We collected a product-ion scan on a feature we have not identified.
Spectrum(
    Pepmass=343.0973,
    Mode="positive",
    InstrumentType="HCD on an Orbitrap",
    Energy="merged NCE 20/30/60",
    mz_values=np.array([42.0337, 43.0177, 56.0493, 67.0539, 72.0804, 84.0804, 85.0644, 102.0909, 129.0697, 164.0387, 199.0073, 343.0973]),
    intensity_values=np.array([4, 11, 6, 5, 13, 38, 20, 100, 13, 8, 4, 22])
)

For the [M+H]+ case the neutral comes to 343.0973 - 1.0073 = 342.0900 Da.
Taking C16H20Cl2N2O2 from the 52 candidates at 5 ppm (-0.5 ppm error, RDBE 7).
Product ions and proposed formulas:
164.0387 C10H9Cl+, loss of C6H12ClN2O2
129.0697 C10H9+, loss of C6H12Cl2N2O2
102.0909 C5H12NO+, loss of C11H9Cl2NO
85.0644 C5H9O+, loss of C11H12Cl2N2O
84.0804 C5H10N+, loss of C11H11Cl2NO2
72.0804 C4H10N+, loss of C12H11Cl2NO2
67.0539 C5H7+, loss of C11H14Cl2N2O2
56.0493 C3H6N+, loss of C13H15Cl2NO2
43.0177 C2H3O+, loss of C14H18Cl2N2O
Suggested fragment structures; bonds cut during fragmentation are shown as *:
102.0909 *NC1CCOC1C
85.0644 *C1CCOC1C
72.0804 *NC1CC(*)C1
The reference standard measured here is 1-[(2R,3R)-2-methyloxolan-3-yl]-3-[(1r,3r)-3-(3,4-dichlorophenyl)cyclobutyl]urea, C16H20Cl2N2O2, CC1OCCC1NC(=O)NC1CC(c2ccc(Cl)c(Cl)c2)C1.
